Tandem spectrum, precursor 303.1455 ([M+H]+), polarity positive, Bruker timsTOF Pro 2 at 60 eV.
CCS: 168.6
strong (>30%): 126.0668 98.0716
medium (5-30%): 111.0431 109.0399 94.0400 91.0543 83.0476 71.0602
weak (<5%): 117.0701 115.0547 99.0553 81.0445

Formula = C15H18N4O3
Smiles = Cn1ccnc(NC(=O)NC(CO)Cc2ccccc2)c1=O
